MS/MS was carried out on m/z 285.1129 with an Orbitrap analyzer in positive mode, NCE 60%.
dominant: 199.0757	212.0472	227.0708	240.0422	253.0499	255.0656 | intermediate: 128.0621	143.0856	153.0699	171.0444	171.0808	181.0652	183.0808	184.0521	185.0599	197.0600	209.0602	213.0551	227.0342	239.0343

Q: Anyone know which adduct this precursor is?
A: [M+H]+
Q: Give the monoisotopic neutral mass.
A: 284.1049
Q: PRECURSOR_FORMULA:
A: C17H17O4+
Q: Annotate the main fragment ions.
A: 255.0656 C15H11O4+, 240.0422 C14H8O4+, 227.0708 C14H11O3+, 212.0472 C13H8O3+, 199.0757 C13H11O2+, 197.0600 C13H9O2+, 181.0652 C13H9O+, 171.0444 C11H7O2+
Q: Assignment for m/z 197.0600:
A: C13H9O2+
Q: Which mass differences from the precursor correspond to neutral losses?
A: C4H8O2 (C4H8O2) to 197.0600
Q: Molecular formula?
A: C17H16O4
Q: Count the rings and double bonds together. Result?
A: 10
Q: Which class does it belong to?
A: Furanocoumarins
Q: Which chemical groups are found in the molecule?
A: methoxy; benzene ring; furan
Q: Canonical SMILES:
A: c1cc(=O)oc2c(OC)c3occc3c(C(C)(C)C=C)c12
Q: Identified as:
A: Benahorin
